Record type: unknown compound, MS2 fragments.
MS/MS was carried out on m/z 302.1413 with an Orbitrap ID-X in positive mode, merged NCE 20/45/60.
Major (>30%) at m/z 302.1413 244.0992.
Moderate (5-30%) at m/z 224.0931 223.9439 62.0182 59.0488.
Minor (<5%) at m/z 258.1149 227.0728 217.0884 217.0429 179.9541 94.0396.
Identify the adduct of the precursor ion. [M+H]+. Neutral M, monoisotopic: 301.1339. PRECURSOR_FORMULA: C15H17FN5O+. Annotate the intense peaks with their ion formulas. 258.1149 C13H13FN5+, 244.0992 C12H11FN5+, 224.0931 C12H10N5+, 59.0488 C3H7O+. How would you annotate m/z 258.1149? C13H13FN5+. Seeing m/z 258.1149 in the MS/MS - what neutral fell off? C2H4O. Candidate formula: C15H16FN5O. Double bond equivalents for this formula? 10. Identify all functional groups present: methoxy; aniline nitrogen; benzene ring; imidazole; pyrimidine; aryl fluoride. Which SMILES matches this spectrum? COCCn1cnc2c(Nc3cc(F)ccc3C)ncnc21. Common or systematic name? N-(5-fluoro-2-methylphenyl)-9-(2-methoxyethyl)-9H-purin-6-amine.
